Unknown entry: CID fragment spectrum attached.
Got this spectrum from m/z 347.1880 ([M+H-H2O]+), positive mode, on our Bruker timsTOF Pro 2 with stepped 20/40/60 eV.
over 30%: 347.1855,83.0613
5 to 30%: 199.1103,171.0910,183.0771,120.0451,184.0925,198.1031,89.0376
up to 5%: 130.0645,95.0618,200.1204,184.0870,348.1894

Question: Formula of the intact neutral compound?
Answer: C21H24N4O2
Question: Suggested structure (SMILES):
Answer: Cc1cc(CNC2CCOC2c2nccn2C)ccc1Oc1cccnc1
